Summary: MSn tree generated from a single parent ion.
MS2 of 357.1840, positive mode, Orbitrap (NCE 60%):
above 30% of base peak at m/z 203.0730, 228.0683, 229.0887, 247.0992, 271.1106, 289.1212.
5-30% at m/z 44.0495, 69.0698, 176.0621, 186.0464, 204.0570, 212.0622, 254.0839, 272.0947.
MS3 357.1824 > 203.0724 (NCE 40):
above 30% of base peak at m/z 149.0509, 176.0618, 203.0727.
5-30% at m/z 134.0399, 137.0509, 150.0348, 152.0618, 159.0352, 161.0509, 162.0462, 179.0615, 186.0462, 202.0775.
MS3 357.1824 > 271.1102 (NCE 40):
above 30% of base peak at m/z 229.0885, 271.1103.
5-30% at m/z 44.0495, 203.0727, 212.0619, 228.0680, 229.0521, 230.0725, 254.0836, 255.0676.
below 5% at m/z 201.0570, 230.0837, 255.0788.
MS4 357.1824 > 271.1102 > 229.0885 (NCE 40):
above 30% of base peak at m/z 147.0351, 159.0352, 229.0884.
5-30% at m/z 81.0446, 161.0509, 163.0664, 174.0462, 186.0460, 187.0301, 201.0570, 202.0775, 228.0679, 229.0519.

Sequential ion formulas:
C18H22FN6O+ -(C5H10O)-> C13H12FN6+ -(CH2N2)-> C12H10FN4+
ADDUCT: [M+H]+
FORMULA: C18H21FN6O
SMILES: OCCNc1nc(NC2CCCC2)nc2c1cnn2-c1ccc(F)cc1
